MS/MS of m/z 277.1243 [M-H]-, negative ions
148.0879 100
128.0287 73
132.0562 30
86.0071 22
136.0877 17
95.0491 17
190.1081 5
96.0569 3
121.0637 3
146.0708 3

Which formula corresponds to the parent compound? C12H18N6S. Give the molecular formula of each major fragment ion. 148.0879 C8H10N3-; 132.0562 C7H6N3-; 128.0287 C4H6N3S-. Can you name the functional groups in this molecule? piperidine. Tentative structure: CCc1nsc(N2CCCCC2c2n[nH]c(C)n2)n1. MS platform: Bruker timsTOF Pro 2. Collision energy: 40 eV. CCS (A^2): 170.9.
